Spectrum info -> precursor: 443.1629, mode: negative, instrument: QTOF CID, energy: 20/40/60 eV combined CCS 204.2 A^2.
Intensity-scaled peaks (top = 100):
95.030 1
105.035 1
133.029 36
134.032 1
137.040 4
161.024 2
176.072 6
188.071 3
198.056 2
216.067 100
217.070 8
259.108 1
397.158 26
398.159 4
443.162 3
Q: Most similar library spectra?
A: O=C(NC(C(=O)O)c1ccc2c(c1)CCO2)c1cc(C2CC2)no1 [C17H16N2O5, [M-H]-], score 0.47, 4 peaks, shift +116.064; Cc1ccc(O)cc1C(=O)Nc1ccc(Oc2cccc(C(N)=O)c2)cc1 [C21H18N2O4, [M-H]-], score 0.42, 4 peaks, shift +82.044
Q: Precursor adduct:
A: [M+HCOO]-
Q: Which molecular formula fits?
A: C22H23FN2O4
Q: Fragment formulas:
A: 397.158 C22H22FN2O4-, 216.067 C12H10NO3-, 176.072 C10H10NO2-, 137.040 C8H6FO-, 133.029 C8H5O2-
Q: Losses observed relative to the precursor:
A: CH2O2 (formic acid from the adduct) to 397.158
Q: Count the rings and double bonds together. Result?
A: 12
Q: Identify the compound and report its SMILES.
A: C1(NC(=O)c2cccc(OCC(=O)N3CCOC(c4ccc(F)cc4)C3)c2)CC1
